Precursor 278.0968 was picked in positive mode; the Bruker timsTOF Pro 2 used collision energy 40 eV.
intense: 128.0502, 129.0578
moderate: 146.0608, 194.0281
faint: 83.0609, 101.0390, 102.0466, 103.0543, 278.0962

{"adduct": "[M+H]+", "neutral_mass": "277.0885", "formula": "C13H15N3O2S", "fragments": "194.0281 C9H8NO2S+, 129.0578 C9H7N+, 128.0502 C9H6N+", "rdbe": "8", "smiles": "NC1CCN(S(=O)(=O)c2cccc3ncccc23)C1"}
